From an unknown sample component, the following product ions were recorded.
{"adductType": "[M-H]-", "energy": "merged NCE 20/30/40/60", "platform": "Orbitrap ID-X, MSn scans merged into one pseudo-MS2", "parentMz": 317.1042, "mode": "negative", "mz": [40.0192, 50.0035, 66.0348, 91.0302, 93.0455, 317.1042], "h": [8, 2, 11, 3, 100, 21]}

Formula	C18H14N4O2
Smiles	N(C(=O)c1cccnc1)c1ccccc1C(=O)Nc1ccccn1
Name	N-{2-[(2-pyridinylamino)carbonyl]phenyl}nicotinamide
